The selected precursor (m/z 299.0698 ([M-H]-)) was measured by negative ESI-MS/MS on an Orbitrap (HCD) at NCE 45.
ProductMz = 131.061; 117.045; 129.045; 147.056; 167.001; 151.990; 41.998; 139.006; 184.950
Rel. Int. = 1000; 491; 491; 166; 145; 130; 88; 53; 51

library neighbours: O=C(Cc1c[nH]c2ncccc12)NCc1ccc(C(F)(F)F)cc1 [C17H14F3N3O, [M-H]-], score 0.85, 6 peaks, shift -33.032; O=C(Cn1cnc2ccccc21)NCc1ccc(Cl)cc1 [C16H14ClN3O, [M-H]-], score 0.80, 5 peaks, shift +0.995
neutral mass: 300.0778
formula: C15H13ClN4O
diagnostic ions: 41.998 = cyanate
groups: amide; pyridine; aryl chloride
smiles: O=C(Cc1c[nH]c2ncccc12)NCc1cc(Cl)ccn1
